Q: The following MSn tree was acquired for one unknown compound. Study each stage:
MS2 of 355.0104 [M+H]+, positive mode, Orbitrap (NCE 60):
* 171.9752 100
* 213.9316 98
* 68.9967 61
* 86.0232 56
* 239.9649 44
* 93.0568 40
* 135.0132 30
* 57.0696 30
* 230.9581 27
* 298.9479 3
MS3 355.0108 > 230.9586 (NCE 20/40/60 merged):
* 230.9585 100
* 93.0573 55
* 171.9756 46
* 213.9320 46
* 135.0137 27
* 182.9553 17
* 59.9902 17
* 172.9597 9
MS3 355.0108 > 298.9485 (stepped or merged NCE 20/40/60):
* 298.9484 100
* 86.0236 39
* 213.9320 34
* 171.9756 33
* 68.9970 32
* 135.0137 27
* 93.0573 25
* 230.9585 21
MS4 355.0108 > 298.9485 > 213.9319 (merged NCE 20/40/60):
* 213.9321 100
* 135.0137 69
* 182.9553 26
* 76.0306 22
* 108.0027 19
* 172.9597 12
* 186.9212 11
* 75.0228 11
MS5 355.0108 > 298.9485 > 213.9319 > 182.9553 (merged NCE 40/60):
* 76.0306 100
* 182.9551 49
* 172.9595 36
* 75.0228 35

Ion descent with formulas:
C14H16BrN2O2S+ -(C4H8)-> C10H8BrN2O2S+
{"formula": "C14H15BrN2O2S", "smiles": "CC(C)CSc1nc(O)cc(=O)n1-c1ccc(Br)cc1"}
